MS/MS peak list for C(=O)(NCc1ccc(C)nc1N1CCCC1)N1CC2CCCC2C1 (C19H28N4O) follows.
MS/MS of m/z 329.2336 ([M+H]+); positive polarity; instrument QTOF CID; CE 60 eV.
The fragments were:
mass_to_charge = [77.0389, 79.0544, 95.0862, 106.0658, 121.0766, 145.0767, 160.1000, 161.1073, 163.1235, 173.1079, 175.1236]
rel = [28, 31, 26, 100, 16, 10, 12, 18, 20, 11, 47]
Collision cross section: 186.2
